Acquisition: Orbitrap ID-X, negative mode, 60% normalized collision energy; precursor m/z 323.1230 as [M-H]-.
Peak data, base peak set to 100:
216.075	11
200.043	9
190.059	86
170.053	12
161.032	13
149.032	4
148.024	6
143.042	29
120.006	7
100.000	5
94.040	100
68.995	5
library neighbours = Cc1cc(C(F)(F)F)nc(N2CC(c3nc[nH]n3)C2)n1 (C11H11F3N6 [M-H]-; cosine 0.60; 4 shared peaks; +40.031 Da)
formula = C14H15F3N6
fragments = 190.059 C7H7F3N3-, 143.042 C6H5F2N2-, 94.040 C4H4N3-
smiles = FC(F)(F)c1cc(N(C)C2CN(c3cnccn3)C2)nc(C)n1
